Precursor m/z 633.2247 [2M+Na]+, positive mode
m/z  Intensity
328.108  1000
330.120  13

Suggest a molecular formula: C15H16FN3O3
Instrument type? Bruker timsTOF Pro 2
Collision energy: 40 eV
Collision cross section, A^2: 246.9
